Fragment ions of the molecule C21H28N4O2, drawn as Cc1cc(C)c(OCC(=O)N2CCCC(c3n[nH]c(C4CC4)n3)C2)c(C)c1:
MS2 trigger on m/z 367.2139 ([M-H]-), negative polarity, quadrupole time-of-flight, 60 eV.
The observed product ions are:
<mz>135.0814 191.1297 189.1139 134.0727 122.0729 121.0645 147.0810</mz>
<intensity>1.00 0.52 0.44 0.38 0.27 0.09 0.05</intensity>
<assignment>"C9H11O-" "C10H15N4-" "C10H13N4-" "C7H8N3-" "C6H8N3-" "C8H9O-" "C10H11O-"</assignment>
CCS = 204.3
